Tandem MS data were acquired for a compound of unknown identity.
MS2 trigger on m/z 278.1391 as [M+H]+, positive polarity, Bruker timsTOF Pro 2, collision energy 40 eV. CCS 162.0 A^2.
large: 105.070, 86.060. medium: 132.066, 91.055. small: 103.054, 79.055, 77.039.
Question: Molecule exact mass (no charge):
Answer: 277.1314
Question: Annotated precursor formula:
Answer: C15H20NO4+
Question: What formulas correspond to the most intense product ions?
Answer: 132.066 C5H10NO3+; 105.070 C8H9+; 103.054 C8H7+; 91.055 C7H7+; 86.060 C4H8NO+
Question: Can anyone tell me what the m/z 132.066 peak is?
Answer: C5H10NO3+
Question: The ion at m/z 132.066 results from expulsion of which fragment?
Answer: C10H10O
Question: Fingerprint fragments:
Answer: 91.055 = benzyl/tropylium, 77.039 = phenyl
Question: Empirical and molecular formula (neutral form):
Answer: C15H19NO4
Question: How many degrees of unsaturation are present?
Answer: 7
Question: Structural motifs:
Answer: carboxylic acid, amide, benzene ring, morpholine
Question: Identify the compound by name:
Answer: 4-(3-phenylbutanoyl)morpholine-3-carboxylic acid
Question: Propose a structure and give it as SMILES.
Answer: CC(CC(=O)N1CCOCC1C(=O)O)c1ccccc1
